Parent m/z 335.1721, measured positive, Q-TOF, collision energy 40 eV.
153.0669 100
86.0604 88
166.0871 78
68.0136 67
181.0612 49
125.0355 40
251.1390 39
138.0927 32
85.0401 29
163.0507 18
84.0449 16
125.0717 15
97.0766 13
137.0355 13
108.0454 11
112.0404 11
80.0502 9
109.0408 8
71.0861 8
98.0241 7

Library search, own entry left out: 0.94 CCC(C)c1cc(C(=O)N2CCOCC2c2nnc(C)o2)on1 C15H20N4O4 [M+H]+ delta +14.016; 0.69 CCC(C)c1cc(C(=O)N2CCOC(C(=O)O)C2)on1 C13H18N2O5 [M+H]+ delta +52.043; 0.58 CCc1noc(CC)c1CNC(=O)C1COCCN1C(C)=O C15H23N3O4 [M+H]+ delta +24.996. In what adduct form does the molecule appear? [M+H]+. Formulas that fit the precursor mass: C8H24ClFN8O3 (+1.3 ppm), C16H22N4O4 (+2.1 ppm), C13H26ClF3N2O2 (+4.0 ppm), C15H25F2N2O2P (+7.9 ppm); 33 CHNOPSFCl formulas within 10 ppm. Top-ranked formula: C16H22N4O4. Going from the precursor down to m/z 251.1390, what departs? C3H4N2O. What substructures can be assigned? amide, morpholine. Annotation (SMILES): N1(C(=O)c2cc(C(CC)CC)no2)CCOCC1c1nnc(C)o1.
